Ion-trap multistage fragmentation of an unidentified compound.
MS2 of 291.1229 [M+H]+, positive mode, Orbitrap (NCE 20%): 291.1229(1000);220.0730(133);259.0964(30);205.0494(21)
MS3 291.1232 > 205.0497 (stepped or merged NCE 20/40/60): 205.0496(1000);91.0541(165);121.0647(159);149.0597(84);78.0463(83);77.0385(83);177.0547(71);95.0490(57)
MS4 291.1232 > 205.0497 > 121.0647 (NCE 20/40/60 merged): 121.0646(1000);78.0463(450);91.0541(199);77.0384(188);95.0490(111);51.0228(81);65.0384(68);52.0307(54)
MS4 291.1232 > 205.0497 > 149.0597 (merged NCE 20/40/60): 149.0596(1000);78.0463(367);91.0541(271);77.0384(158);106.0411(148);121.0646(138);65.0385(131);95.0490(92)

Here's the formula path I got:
C16H19O5+ -(C5H10O)-> C11H9O4+ -(C2O2)-> C9H9O2+
1. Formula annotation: C16H18O5
2. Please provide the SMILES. C=C(C)C(O)Cc1c(OC)cc2oc(=O)ccc2c1OC
3. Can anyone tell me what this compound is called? (-)-Toddanol
